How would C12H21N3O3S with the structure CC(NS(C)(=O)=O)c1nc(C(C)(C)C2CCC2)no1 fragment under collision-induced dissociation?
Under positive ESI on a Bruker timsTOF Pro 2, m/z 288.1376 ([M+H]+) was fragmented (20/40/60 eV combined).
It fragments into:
288.1382; 0.56 "C12H22N3O3S+" | 165.1396; 0.03 "C10H17N2+" | 140.1078; 0.04 | 139.1238; 1.00 "C8H15N2+" | 122.0972; 0.03 | 122.0279; 0.19 "C3H8NO2S+" | 111.0925; 0.16 "C6H11N2+" | 97.1019; 0.08 "C7H13+" | 96.0686; 0.09 "C5H8N2+" | 95.0607; 0.03 "C5H7N2+" | 94.0657; 0.06
CCS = 162.6
